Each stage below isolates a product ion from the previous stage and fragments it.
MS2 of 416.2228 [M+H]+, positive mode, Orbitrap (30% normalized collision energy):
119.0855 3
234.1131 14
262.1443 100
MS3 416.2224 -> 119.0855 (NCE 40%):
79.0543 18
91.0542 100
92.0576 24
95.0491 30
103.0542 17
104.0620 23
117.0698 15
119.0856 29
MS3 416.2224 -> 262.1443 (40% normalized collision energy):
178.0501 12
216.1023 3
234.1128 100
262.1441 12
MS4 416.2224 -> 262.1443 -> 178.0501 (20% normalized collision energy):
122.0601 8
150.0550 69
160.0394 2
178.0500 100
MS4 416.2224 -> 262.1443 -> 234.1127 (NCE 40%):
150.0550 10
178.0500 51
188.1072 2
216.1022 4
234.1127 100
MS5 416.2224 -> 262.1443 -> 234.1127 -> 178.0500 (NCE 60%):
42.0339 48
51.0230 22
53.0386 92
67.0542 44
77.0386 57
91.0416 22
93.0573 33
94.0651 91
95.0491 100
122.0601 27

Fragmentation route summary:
C27H30NO3+ -(C18H19NO3)-> C9H11+
C27H30NO3+ -(C12H10)-> C15H20NO3+ -(C6H12)-> C9H8NO3+
C27H30NO3+ -(C12H10)-> C15H20NO3+ -(C2H4)-> C13H16NO3+ -(C4H8)-> C9H8NO3+
Candidate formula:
C27H29NO3
Chemotaxonomic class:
Quinolines and derivatives / Phenylquinolines
Compound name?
ITD-1
Assigned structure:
CCOC(=O)C1=C(C)NC2=C(C(=O)CC(C)(C)C2)C1c1ccc(-c2ccccc2)cc1
